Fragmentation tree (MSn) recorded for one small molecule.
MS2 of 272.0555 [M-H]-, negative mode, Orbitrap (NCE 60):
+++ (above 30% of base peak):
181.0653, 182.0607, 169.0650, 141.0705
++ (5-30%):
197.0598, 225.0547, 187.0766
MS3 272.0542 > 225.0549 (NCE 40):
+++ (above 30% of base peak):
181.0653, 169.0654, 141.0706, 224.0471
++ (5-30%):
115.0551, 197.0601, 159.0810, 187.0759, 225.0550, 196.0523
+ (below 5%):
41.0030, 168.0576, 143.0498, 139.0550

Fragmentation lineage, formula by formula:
C14H10NO5- -(HNO2)-> C14H9O3-
1. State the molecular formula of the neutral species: C14H11NO5
2. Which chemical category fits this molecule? Benzene and substituted derivatives / Benzophenones
3. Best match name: Tolcapone
4. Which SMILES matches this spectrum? Cc1ccc(C(=O)c2cc(O)c(O)c([N+](=O)[O-])c2)cc1
